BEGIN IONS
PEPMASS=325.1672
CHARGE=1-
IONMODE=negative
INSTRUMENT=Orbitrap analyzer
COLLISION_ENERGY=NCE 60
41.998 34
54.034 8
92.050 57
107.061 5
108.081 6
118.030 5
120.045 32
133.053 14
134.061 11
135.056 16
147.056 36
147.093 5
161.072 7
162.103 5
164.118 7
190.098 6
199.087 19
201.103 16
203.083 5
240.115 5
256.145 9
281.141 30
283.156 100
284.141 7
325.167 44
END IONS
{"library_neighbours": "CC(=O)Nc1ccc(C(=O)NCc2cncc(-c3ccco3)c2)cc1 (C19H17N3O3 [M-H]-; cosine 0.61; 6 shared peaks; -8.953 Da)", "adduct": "[M-H]-", "candidate_formulas": "C18H22N4O2 (+0.6 ppm), C15H31FO2S2 (-1.5 ppm), C18H30OS2 (+2.1 ppm), C10H26N6O4S (+2.6 ppm); 17 CHNOPSFCl formulas within 5 ppm", "formula": "C18H22N4O2", "diagnostic_ions": "41.998 = cyanate", "groups": "amide, benzene ring, piperidine, pyrazole", "smiles": "CC(=O)Nc1ccc(C(=O)N2CCCC(c3cnn(C)c3)C2)cc1"}
